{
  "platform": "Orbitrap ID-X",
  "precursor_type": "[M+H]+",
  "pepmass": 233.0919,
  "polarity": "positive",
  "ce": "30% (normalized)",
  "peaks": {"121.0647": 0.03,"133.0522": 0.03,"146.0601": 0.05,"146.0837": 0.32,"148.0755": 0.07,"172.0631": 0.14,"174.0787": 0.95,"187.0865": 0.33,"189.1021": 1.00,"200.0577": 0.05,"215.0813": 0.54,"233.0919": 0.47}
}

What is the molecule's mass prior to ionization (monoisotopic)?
232.0848
What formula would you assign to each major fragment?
215.0813 C12H11N2O2+; 200.0577 C11H8N2O2+; 189.1021 C11H13N2O+; 187.0865 C11H11N2O+; 174.0787 C10H10N2O+; 172.0631 C10H8N2O+; 146.0837 C9H10N2+
Peak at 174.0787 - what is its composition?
C10H10N2O+
Parent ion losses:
H2O (water) to 215.0813; CO2 (carbon dioxide) to 189.1021; CH2O2 (formic acid (or H2O + CO)) to 187.0865
What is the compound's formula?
C12H12N2O3
Substructures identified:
carboxylic acid; methoxy; benzene ring; pyrazole
In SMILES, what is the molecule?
COc1ccc(-n2nc(C(=O)O)cc2C)cc1
